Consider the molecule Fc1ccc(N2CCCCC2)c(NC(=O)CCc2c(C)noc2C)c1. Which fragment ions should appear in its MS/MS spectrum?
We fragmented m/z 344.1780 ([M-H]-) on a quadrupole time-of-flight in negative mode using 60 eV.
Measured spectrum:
strong (>30%): 83.051 135.037
medium (5-30%): 66.034 108.046 125.054 135.033 191.103 193.110 193.117 233.107 233.111
weak (<5%): 106.067 148.043
CCS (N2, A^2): 182.4
